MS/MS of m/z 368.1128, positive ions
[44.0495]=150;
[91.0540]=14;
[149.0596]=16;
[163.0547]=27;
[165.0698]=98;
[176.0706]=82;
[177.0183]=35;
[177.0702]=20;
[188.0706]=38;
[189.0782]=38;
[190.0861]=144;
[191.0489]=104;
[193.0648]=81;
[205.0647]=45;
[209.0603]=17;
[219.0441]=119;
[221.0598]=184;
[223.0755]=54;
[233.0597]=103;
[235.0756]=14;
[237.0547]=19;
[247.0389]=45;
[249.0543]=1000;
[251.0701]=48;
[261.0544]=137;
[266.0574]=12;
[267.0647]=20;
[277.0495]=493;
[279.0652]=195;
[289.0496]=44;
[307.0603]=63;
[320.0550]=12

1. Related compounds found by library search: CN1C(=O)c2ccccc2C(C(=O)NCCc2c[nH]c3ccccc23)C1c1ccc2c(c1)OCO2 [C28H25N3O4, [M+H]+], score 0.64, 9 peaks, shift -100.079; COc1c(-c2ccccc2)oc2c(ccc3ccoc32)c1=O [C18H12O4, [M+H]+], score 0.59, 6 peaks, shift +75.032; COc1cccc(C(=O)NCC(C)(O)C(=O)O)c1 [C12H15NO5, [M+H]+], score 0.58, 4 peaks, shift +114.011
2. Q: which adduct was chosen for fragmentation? [M+H]+
3. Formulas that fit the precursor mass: C20H17NO6 (-0.2 ppm), C13H26Cl2F2NO2P (+2.4 ppm), C14H23Cl2N3O4 (-2.8 ppm); 54 CHNOPSFCl formulas within 5 ppm
4. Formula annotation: C20H17NO6
5. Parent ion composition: C20H18NO6+
6. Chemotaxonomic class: Phthalide isoquinolines
7. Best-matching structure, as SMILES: CN1CCc2cc3c(cc2C1C1OC(=O)c2c1ccc1c2OCO1)OCO3
8. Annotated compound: bicuculline
9. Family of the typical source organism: Papaveraceae
10. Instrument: Orbitrap ID-X
11. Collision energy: NCE 60%
